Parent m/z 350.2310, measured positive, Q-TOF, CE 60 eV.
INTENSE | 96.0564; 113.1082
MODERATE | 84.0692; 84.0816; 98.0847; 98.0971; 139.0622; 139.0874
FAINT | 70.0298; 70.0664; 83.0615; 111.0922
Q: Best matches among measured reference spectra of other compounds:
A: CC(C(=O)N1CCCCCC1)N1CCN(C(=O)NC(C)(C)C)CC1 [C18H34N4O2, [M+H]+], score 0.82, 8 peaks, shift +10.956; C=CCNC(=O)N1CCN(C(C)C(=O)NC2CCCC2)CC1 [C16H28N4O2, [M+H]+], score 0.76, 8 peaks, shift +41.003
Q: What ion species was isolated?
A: [M+H]+
Q: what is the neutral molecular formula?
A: C16H27N7O2
Q: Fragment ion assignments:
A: 139.0874 C7H11N2O+, 113.1082 C6H13N2+, 98.0971 C6H12N+, 96.0564 C4H6N3+, 84.0816 C5H10N+
Q: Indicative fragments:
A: 70.0664 = pyrrolinium (proline/pyrrolidine immonium)
Q: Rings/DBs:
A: 7
Q: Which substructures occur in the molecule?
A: amide; tertiary amine; urea; piperazine; pyrrolidine
Q: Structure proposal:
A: CC(C(=O)N1CCCC1)N1CCN(C(=O)NCc2ncn(C)n2)CC1
